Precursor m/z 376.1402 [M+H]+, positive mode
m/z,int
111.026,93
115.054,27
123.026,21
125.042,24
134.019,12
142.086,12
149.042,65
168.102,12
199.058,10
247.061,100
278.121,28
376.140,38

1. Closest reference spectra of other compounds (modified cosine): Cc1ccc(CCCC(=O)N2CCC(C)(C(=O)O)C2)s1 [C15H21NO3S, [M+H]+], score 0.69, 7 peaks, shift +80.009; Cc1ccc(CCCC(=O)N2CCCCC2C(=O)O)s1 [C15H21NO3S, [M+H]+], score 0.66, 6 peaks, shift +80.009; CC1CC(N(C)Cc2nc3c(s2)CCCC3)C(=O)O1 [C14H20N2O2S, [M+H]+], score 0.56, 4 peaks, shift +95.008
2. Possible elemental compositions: C20H25NO2S2 (+0.7 ppm), C12H19ClFN9O2 (-1.3 ppm), C10H23F2N7O2S2 (+1.7 ppm); 48 CHNOPSFCl formulas within 5 ppm
3. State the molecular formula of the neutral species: C20H25NO2S2
4. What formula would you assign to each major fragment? 278.121 C15H20NO2S+; 247.061 C14H15S2+; 149.042 C9H9S+; 125.042 C7H9S+; 123.026 C7H7S+
5. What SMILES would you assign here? Cc1ccsc1C(=CCCN1CCCC(C(=O)O)C1)c1sccc1C
6. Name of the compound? tiagabine
7. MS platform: Orbitrap ID-X
8. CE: merged NCE 20/30/60
